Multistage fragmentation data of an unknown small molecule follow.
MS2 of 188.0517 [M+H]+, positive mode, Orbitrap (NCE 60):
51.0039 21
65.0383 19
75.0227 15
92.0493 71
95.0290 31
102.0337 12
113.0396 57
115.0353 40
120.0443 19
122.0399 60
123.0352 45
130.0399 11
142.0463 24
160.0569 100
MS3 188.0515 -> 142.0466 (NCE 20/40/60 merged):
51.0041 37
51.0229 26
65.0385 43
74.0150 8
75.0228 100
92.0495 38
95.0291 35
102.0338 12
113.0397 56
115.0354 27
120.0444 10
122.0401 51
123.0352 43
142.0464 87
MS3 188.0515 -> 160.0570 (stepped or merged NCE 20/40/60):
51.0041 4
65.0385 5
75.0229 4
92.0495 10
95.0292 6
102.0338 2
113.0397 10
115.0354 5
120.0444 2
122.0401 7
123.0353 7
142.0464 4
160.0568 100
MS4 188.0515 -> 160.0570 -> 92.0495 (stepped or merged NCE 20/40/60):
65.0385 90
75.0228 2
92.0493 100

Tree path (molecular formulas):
C8H8F2NO2+ -(CH2O2)-> C7H6F2N+
C8H8F2NO2+ -(CO)-> C7H8F2NO+ -(CH2F2O)-> C6H6N+
Molecular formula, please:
C8H7F2NO2
Connectivity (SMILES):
Cc1cc(C(=O)O)ncc1C(F)F
